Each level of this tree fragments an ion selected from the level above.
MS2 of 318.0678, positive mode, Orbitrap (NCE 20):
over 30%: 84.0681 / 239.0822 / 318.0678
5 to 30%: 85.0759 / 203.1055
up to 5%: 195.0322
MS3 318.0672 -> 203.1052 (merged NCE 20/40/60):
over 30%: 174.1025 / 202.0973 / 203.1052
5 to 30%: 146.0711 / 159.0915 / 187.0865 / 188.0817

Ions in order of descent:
C12H17ClN3O3S+ -(CH4ClO2S)-> C11H13N3O+
- Anyone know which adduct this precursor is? [M+H]+
- Suggest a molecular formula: C12H16ClN3O3S
- Which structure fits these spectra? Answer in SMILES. Cc1c(OCC2=NCCN2)ccc(Cl)c1NS(C)(=O)=O
- Give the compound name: Dabuzalgron
